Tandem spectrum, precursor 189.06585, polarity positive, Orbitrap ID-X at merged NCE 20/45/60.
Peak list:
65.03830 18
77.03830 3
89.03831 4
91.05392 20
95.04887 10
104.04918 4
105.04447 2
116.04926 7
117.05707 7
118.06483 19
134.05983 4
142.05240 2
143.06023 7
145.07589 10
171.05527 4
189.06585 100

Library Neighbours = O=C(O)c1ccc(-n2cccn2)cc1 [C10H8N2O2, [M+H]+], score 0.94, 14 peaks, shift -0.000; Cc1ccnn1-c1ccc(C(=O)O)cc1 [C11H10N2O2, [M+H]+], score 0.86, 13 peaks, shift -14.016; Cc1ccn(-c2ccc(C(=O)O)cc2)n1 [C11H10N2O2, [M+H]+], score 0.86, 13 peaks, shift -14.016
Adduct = [M+H]+
Formula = C10H8N2O2
Precursor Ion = C10H9N2O2+
Neutral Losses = CO2 (carbon dioxide) to 145.07589, CH2O2 (formic acid (or H2O + CO)) to 143.06023
Groups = carboxylic acid; benzene ring; pyrazole
Smiles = O=C(O)c1cccc(-n2cccn2)c1
Name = 3-(1H-pyrazol-1-yl)benzoic acid
